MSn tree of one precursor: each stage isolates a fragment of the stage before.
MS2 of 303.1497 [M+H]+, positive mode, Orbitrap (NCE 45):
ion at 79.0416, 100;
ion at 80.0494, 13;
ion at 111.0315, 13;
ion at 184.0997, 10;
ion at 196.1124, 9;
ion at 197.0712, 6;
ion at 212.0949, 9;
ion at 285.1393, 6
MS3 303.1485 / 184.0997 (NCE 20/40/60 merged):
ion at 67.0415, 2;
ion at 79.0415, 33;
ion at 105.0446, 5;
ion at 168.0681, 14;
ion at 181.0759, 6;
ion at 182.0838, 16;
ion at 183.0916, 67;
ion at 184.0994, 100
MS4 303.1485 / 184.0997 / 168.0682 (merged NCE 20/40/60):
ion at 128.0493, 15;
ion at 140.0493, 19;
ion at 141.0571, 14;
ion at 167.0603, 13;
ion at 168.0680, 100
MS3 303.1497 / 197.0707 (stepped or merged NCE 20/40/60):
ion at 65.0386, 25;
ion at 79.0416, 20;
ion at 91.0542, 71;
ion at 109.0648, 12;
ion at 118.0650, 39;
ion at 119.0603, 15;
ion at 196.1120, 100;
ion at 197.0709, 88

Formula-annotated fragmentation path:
C20H19N2O+, minus C8H7O gives C12H12N2+, minus CH4 gives C11H8N2+
C20H19N2O+, minus C8H10 gives C12H9N2O+
FORMULA	C20H18N2O
SMILES	Cc1ccc(N(Cc2ccccc2)C(=O)c2ccncc2)cc1
NAME	N-benzyl-N-(4-methylphenyl)pyridine-4-carboxamide
